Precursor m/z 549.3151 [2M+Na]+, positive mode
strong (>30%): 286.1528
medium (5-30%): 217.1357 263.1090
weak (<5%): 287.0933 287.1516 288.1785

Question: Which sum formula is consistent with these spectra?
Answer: C14H21N3O2
Question: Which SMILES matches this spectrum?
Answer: NCc1cc(C(=O)NC2CCCCC2CO)ccn1
Question: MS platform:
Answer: Bruker timsTOF Pro 2
Question: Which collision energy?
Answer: 20/40/60 eV combined
Question: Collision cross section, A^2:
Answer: 240.7
